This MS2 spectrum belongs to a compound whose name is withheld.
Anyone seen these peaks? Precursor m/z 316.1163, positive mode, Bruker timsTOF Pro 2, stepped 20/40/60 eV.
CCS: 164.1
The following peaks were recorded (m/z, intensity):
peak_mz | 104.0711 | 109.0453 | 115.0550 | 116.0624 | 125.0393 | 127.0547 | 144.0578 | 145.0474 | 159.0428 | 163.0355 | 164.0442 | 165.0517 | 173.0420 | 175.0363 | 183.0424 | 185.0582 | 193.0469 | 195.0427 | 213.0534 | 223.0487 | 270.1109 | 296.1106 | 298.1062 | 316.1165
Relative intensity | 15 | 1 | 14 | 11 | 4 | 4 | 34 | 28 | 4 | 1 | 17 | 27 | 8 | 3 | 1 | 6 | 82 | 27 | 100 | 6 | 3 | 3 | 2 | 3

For [M+H]+ the neutral molecule weighs 316.1163 - 1.0073 = 315.1090.
48 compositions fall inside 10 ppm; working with C15H16F3NO3 (+2.5 ppm; RDBE 7).
What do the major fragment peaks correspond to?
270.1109 C14H15F3NO+, loss of formic acid (or H2O + CO) (CH2O2)
213.0534 C11H8F3O+, loss of C4H9NO2
195.0427 C11H6F3+, loss of C4H11NO3
185.0582 C10H8F3+, loss of C5H9NO3
159.0428 C8H6F3+, loss of C7H11NO3
127.0547 C10H7+, loss of C5H10F3NO3
116.0624 C9H8+, loss of C6H9F3NO3
104.0711 C4H10NO2+, loss of C11H7F3O
Hence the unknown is CC(C(=O)O)N(C)C(=O)C1CC1c1ccccc1C(F)(F)F, corresponding to C15H16F3NO3.
